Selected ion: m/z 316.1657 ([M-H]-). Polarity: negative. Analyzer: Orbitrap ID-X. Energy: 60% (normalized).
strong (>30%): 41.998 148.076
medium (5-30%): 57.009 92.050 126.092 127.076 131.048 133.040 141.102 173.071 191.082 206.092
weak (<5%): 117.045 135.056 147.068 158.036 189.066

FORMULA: C17H23N3O3
SMILES: O=C(CC)Nc1ccc(C(=O)NNC(=O)C2CCCCC2)cc1
